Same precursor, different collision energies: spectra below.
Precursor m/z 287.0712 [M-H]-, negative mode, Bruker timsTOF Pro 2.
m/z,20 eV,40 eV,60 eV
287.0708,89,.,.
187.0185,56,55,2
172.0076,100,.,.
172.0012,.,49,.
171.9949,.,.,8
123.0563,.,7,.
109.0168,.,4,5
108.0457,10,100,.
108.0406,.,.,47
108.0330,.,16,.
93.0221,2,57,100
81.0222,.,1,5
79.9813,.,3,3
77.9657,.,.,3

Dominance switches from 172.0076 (C6H6NO3S-) to 93.0221 (C5H3NO-) across the collision energy range.
- Annotate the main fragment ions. 187.0185 C6H7N2O3S-, 172.0076 C6H6NO3S-, 108.0457 C6H6NO-, 93.0221 C5H3NO-
- Candidate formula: C11H16N2O5S
- Output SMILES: COc1cncc(S(=O)(=O)NC(C(=O)O)C(C)C)c1
